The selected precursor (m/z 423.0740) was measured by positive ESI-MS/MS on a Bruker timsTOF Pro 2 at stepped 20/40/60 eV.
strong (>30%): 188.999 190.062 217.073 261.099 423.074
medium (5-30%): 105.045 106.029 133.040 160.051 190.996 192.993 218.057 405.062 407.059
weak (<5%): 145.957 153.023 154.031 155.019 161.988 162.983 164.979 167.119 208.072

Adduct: [M+H]+
Formula: C17H16Cl2N6O3
Fragments: 405.062 C17H15Cl2N6O2+; 261.099 C12H13N4O3+; 190.062 C9H8N3O2+; 188.999 C7H7Cl2N2+; 160.051 C8H6N3O+; 105.045 C6H5N2+
Smiles: c1(=O)n(C)c(=O)c2ccc(C(=O)NCCNc3ncc(Cl)cc3Cl)nc2n1C
